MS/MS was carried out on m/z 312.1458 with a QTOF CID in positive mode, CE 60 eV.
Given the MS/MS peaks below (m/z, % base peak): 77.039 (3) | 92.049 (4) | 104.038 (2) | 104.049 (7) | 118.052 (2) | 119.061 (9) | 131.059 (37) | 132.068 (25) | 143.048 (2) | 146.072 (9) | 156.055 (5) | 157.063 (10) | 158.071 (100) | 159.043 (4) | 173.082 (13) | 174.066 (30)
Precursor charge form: [M+H]+
neutral_monoisotopic_mass: 311.1382
Main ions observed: 173.082 C9H9N4+; 146.072 C8H8N3+; 132.068 C8H8N2+; 131.059 C8H7N2+; 119.061 C7H7N2+
Composition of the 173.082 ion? C9H9N4+
Informative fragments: 77.039 = phenyl
Based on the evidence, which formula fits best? C16H17N5O2
From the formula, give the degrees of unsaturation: 11
What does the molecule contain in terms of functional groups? amide, benzene ring, imidazole
Annotation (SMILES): Cc1cc(-c2noc(CC(=O)NCC3CC3)n2)cc2nc[nH]c12
